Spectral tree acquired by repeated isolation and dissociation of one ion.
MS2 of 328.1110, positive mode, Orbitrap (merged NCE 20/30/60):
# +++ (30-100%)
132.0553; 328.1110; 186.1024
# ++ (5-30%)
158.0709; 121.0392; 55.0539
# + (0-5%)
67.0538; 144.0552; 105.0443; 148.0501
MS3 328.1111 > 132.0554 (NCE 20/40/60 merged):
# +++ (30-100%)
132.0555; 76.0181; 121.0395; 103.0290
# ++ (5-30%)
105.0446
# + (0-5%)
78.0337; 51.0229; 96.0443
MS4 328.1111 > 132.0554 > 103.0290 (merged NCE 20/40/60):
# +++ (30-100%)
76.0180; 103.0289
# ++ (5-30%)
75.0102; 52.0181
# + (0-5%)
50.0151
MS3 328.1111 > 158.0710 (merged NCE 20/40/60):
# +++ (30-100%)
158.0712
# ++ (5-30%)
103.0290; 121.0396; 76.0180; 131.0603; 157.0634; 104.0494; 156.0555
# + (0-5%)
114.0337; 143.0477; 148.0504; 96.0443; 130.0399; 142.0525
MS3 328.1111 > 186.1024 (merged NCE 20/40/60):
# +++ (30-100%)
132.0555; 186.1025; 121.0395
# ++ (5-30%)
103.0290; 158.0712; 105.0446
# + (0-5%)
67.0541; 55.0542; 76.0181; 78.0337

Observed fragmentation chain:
C17H18N3O2S+ -(C10H12O2S)-> C7H6N3+ -(CH3N)-> C6H3N2+
C17H18N3O2S+ -(C8H10O2S)-> C9H8N3+
C17H18N3O2S+ -(C6H6O2S)-> C11H12N3+
Q: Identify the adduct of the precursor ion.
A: [M+H]+
Q: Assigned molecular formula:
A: C17H17N3O2S
Q: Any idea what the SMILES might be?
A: N#Cc1cccc(N2CCC(S(=O)(=O)c3ccccc3)CC2)n1
